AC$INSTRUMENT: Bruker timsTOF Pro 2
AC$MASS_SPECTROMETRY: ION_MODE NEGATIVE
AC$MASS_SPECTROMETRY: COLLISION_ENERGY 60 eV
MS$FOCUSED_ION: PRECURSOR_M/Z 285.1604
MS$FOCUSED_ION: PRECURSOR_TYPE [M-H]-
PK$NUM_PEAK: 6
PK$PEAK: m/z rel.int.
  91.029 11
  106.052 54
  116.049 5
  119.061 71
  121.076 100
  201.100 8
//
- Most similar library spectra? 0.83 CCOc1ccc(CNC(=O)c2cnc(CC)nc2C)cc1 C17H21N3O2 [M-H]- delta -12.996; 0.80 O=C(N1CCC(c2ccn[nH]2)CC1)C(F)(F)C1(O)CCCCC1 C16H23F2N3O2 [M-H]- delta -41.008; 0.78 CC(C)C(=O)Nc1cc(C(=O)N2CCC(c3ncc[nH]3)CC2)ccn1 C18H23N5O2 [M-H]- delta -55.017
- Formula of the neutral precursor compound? C17H22N2O2
- Substructures: amide, benzene ring
- Compound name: 2-methyl-N-[3-(N-methyl-2-methylcyclopropaneamido)phenyl]cyclopropane-1-carboxamide
- Putative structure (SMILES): CC1CC1C(=O)Nc1cccc(N(C)C(=O)C2CC2C)c1
